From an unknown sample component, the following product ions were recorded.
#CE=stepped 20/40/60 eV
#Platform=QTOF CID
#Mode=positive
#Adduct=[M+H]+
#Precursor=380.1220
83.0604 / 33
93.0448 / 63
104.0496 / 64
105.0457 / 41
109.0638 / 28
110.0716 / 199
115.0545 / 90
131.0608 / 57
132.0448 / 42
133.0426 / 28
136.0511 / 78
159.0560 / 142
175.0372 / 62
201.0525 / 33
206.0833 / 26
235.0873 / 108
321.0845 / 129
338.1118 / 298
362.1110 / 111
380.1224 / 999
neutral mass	379.1144
precursor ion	C18H17F3N3O3+
fragments	362.1110 C18H15F3N3O2+; 338.1118 C16H15F3N3O2+; 321.0845 C16H12F3N2O2+; 115.0545 C9H7+; 110.0716 C5H8N3+
neutral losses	H2O (water) to 362.1110, C2H2O (ketene) to 338.1118
formula	C18H16F3N3O3
rdbe	11
groups	amide, benzene ring, pyridine, trifluoromethyl
smiles	CC(=O)Nc1ccc(NC(=O)C2CC2c2ccc(OC(F)(F)F)cc2)nc1
